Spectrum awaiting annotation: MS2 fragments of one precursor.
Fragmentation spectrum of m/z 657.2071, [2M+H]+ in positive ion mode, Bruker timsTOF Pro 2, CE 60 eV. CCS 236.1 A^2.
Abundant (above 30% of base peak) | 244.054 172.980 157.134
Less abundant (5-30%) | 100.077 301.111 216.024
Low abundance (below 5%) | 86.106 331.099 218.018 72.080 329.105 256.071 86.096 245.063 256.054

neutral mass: 328.0990
precursor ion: C30H37Cl2F2N4O6+
fragments: 244.054 C11H12ClFNO2+; 172.980 C7H3ClFO2+; 157.134 C8H17N2O+
formula: C15H18ClFN2O3
rdbe: 7
groups: amide; lactam; phenol; benzene ring; piperazine; aryl fluoride; aryl chloride
smiles: C(C)N1CCN(C(=O)c2cc(F)c(O)c(Cl)c2)C(CC)C1=O
name: 4-(3-chloro-5-fluoro-4-hydroxybenzoyl)-1,3-diethylpiperazin-2-one
